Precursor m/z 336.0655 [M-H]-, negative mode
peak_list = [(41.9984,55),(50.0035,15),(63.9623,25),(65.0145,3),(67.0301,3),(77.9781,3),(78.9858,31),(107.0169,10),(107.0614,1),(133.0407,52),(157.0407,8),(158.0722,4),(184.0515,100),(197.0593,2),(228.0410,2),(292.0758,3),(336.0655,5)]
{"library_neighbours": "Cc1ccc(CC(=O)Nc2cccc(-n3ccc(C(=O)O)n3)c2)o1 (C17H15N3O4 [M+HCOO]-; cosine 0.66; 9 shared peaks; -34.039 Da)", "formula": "C14H15N3O5S", "precursor_ion": "C14H14N3O5S-", "fragments": "184.0515 C10H6N3O-, 78.9858 CH3O2S-, 63.9623 O2S-, 50.0035 C3N-, 41.9984 CNO-", "diagnostic_ions": "41.9984 = cyanate", "smiles": "CC(C(=O)Nc1cccc(-n2ccc(C(=O)O)n2)c1)S(C)(=O)=O", "instrument": "Orbitrap ID-X, MSn scans merged into one pseudo-MS2", "collision_energy": "stepped or merged NCE 20/30/40/60"}
